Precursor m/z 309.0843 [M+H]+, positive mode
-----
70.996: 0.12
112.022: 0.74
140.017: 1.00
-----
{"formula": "C13H16N4OS2", "smiles": "Cc1nc(C)c(C(=O)N2CCN(c3nccs3)CC2)s1", "instrument": "Bruker timsTOF Pro 2", "collision_energy": "40 eV"}
